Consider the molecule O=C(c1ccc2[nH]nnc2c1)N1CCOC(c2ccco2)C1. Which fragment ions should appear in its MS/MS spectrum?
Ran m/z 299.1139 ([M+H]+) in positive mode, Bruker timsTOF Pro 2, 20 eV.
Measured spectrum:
118.0292   14 <C7H4NO+>,
144.0562   6,
146.0353   100 <C7H4N3O+>,
154.0867   9 <C8H12NO2+>,
190.0614   15 <C9H8N3O2+>,
212.0822   34,
231.0881   8 <C11H11N4O2+>,
299.1143   20 <C15H15N4O3+>
CCS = 169.4
